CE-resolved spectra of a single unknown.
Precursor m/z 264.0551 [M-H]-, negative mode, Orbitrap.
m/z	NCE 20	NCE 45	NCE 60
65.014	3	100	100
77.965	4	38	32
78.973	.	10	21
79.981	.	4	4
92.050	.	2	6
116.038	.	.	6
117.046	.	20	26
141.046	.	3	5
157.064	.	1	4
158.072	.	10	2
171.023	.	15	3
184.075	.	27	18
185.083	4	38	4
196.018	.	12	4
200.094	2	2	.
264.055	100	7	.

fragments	185.083 C10H9N4-, 184.075 C10H8N4-, 171.023 C6H7N2O2S-, 78.973 HNO2S-, 77.965 NO2S-
formula	C10H11N5O2S
name	4-[(6-AMINO-4-PYRIMIDINYL)AMINO]BENZENESULFONAMIDE
smiles	Nc1cc(Nc2ccc(S(N)(=O)=O)cc2)ncn1
